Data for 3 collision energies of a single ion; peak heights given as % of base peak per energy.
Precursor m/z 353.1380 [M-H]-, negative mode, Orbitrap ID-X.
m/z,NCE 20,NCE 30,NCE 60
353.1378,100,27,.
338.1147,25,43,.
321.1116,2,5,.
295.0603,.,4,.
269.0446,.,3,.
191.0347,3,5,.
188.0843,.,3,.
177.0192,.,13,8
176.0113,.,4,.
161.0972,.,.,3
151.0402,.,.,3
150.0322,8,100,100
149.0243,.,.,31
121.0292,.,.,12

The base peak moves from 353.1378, C21H21O5-, at the lowest energy to 150.0322, C8H6O3-, at the highest.
- Which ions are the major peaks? 338.1147 C20H18O5-, 177.0192 C9H5O4-, 150.0322 C8H6O3-, 149.0243 C8H5O3-, 121.0292 C7H5O2-
- Suggest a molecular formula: C21H22O5
- Which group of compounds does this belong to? Phenylpropanoids and polyketides > Linear 1,3-diarylpropanoids > Chalcones and dihydrochalcones
- Which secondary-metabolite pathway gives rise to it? Shikimates and Phenylpropanoids / Flavonoids
- What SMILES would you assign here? C(C)(C)=CCc1cc(C(=O)C=Cc2ccc(O)c(O)c2OC)ccc1O
- Proposed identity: Licochalcone D
